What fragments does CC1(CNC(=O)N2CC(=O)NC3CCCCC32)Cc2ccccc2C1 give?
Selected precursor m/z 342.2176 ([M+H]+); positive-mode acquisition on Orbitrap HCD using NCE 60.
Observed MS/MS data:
strong (>30%): 81.070 [C6H9+] 98.096 [C6H12N+]
medium (5-30%): 73.039 [C2H5N2O+] 79.054 [C6H7+] 96.080 [C6H10N+] 101.034 [C3H5N2O2+] 110.096 [C7H12N+] 127.123 [C7H15N2+] 153.102 [C8H13N2O+]
weak (<5%): 42.034 [C2H4N+] 56.013 [C2H2NO+] 56.049 [C3H6N+] 117.070 [C9H9+] 138.091 [C8H12NO+] 145.101 [C11H13+] 155.118 [C8H15N2O+]
